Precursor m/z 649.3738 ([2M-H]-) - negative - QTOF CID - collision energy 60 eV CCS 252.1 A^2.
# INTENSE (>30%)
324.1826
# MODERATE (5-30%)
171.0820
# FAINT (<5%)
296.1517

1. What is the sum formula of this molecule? C18H23N5O
2. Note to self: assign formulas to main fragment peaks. 324.1826 C18H22N5O-, 171.0820 C12H11O-
3. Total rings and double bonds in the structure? 10
4. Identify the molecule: 1-(1-benzylcyclobutanecarbonyl)-3-(1H-1,2,3,4-tetrazol-5-yl)piperidine
5. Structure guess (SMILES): O=C(N1CCCC(c2nnn[nH]2)C1)C1(Cc2ccccc2)CCC1
